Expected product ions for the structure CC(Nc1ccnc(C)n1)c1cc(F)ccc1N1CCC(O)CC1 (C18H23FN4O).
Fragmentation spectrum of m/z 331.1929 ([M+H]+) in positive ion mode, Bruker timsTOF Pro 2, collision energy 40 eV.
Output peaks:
	222.129 28%
	204.119 100%
	202.103 3%
	189.096 3%
	180.119 2%
	178.103 50%
	176.087 4%
	163.079 8%
	162.072 10%
	150.072 14%
	149.064 5%
	148.056 5%
	136.056 7%
	110.072 11%
